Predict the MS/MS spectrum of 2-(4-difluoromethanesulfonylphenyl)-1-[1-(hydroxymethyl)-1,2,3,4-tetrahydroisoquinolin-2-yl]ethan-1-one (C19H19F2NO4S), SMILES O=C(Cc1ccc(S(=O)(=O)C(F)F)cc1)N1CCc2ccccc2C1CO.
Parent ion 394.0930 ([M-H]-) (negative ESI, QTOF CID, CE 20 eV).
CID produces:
strong (>30%): 364.0824 [C18H16F2NO3S-]
medium (5-30%): 205.0143 [C8H7F2O2S-] 313.0782 [C17H15NO3S-] 344.0973 [C18H18NO4S-] 376.0828 [C19H16F2NO3S-] 394.0942 [C19H18F2NO4S-]
Ion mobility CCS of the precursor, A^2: 194.7
